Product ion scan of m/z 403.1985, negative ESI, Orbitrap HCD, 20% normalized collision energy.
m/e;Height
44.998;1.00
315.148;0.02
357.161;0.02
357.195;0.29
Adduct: [M+HCOO]-
Formula: C19H26N4O3
Fragments: 357.195 C19H25N4O3-
Smiles: CN1CCC(=O)Nc2cc(C(=O)NCC(C)N3CCCCC3=O)ccc21
